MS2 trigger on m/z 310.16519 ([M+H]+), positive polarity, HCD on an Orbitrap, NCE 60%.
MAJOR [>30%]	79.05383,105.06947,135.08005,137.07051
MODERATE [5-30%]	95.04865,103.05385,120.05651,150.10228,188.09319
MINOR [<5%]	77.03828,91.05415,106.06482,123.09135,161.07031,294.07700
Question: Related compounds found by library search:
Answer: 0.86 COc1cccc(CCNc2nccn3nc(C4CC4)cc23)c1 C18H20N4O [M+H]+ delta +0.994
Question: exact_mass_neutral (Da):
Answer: 309.1590
Question: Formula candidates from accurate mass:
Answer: C12H19F4N5 (+0.8 ppm), C14H25F2NO2S (+1.6 ppm), C17H19N5O (-3.4 ppm), C9H21ClFN9 (-4.3 ppm); 11 CHNOPSFCl formulas within 5 ppm
Question: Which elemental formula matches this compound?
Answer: C17H19N5O
Question: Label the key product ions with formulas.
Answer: 188.09319 C9H10N5+, 135.08005 C9H11O+, 106.06482 C7H8N+, 105.06947 C8H9+, 103.05385 C8H7+, 95.04865 C6H7O+, 79.05383 C6H7+
Question: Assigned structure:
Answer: COc1ccccc1CCNc1cc(-n2cc(C)cn2)ncn1
Question: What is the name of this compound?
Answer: N-[2-(2-methoxyphenyl)ethyl]-6-(4-methyl-1H-pyrazol-1-yl)pyrimidin-4-amine
